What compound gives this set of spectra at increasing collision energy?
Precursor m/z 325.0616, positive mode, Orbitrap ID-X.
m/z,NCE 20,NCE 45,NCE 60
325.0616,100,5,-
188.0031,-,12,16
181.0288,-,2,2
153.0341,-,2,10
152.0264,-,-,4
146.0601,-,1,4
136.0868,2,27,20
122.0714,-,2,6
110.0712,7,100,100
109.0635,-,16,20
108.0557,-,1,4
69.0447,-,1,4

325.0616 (C14H15Cl2N4O+) dominates at low energy and 110.0712 (C5H8N3+) at high energy.
Adduct: [M+H]+
Fragments: 188.0031 C8H8Cl2N+, 136.0868 C7H10N3+, 110.0712 C5H8N3+, 109.0635 C5H7N3+
Formula: C14H14Cl2N4O
Smiles: CC(C(=O)Nc1cc(Cl)ccc1Cl)N1CCn2ccnc21
